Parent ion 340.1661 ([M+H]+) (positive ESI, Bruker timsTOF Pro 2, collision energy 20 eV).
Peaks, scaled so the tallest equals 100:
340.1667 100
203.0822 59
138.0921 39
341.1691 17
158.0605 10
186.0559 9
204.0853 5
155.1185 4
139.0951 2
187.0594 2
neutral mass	339.1583
candidate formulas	C10H23FN7O3P (+1.2 ppm), C19H21N3O3 (+1.6 ppm), C12H18FN9O2 (+6.1 ppm), C19H24ClF2N (+6.8 ppm), C14H27F2N3S2 (-7.7 ppm); 44 CHNOPSFCl formulas within 10 ppm
formula	C19H21N3O3
precursor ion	C19H22N3O3+
fragments	203.0822 C11H11N2O2+; 186.0559 C11H8NO2+; 158.0605 C10H8NO+; 155.1185 C8H15N2O+; 138.0921 C8H12NO+
smiles	O=C1CC2(NC(=O)Cc3cc4ccccc4c(=O)[nH]3)CCCCC2N1
